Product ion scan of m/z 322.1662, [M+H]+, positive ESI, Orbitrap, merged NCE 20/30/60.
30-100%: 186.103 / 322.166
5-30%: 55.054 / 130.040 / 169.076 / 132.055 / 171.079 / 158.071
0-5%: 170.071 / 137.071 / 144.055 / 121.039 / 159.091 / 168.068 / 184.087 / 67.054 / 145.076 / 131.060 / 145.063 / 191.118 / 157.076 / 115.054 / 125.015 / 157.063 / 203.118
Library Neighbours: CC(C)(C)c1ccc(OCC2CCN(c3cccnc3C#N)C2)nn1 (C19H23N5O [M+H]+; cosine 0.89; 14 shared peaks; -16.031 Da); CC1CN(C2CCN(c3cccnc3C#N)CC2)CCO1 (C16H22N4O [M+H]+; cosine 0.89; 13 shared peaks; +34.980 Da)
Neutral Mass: 321.1590
Candidate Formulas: C18H19N5O (-0.1 ppm), C15H28FNOS2 (-2.2 ppm), C13H19F4N5 (+3.9 ppm), C15H25F2NO2S (+4.7 ppm); 13 CHNOPSFCl formulas within 5 ppm
Formula: C18H19N5O
Fragments: 186.103 C11H12N3+; 169.076 C11H9N2+; 132.055 C7H6N3+; 130.040 C7H4N3+; 55.054 C4H7+
Name: 3-(3-{[(6-cyclopropylpyridazin-3-yl)oxy]methyl}pyrrolidin-1-yl)pyridine-4-carbonitrile
Smiles: c1(C2CC2)ccc(OCC2CCN(c3cnccc3C#N)C2)nn1
